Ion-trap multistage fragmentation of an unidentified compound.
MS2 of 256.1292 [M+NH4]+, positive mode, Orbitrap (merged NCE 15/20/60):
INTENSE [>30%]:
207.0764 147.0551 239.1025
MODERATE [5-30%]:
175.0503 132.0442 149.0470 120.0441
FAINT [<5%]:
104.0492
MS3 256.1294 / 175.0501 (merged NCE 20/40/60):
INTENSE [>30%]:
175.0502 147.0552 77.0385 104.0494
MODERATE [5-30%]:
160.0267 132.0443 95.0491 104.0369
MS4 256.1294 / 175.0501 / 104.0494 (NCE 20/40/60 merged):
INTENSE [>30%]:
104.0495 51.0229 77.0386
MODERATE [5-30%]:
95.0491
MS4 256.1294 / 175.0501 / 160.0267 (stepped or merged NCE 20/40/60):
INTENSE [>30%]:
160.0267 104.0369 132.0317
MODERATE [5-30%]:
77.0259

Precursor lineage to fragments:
C11H18N3O4+, minus C2H11NO2 gives C9H7N2O2+, minus C2HNO2 gives C7H6N+
C11H18N3O4+, minus C2H11NO2 gives C9H7N2O2+, minus CH3 gives C8H4N2O2+
formula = C11H14N2O4
smiles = COC(=O)Nc1ccc(C)c(NC(=O)OC)c1
name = Obtucarbamate A
